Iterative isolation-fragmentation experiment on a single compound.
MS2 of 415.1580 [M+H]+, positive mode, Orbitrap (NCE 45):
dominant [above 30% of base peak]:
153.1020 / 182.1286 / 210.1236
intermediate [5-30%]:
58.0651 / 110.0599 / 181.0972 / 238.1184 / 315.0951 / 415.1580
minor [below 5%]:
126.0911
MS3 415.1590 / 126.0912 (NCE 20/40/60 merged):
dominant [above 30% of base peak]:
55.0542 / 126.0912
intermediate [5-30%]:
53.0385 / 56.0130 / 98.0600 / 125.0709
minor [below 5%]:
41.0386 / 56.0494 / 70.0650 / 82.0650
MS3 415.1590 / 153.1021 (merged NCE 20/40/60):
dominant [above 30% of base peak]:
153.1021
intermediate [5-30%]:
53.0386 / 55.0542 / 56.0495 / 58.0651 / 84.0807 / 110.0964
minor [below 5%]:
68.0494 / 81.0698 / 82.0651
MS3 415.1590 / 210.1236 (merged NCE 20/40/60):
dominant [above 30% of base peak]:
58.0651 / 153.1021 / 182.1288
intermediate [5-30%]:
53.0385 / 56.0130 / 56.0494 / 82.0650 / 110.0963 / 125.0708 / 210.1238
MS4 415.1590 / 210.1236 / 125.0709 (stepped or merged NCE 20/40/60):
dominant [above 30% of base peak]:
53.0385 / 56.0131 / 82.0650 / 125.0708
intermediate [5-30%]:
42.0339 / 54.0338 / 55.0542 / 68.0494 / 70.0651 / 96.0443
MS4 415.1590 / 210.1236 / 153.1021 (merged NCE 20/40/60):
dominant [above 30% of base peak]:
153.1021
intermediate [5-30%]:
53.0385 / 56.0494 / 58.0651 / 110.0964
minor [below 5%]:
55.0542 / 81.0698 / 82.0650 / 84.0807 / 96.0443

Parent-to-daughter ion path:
C18H22F3N4O4+, minus C11H10F3N3O3 gives C7H12NO+
C18H22F3N4O4+, minus C10H9F3N2O3 gives C8H13N2O+
C18H22F3N4O4+, minus C8H6F3NO2 gives C10H16N3O2+, minus C4H7NO gives C6H9N2O+
C18H22F3N4O4+, minus C8H6F3NO2 gives C10H16N3O2+, minus C2H3NO gives C8H13N2O+
Elemental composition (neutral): C18H21F3N4O4
Annotation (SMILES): CCN1CCC2(CC1)NC(=O)N(CC(=O)Nc1ccc(OC(F)(F)F)cc1)C2=O
